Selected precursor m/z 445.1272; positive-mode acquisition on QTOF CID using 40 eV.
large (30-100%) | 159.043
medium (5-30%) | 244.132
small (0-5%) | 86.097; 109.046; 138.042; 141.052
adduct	[M+H]+
formula	C17H19F3N6O3S
rdbe	10
groups	sulfonamide, benzene ring, trifluoromethyl
smiles	N(C(CC(C)C)c1nc(-c2nnc[nH]2)no1)S(=O)(=O)Cc1cccc(C(F)(F)F)c1
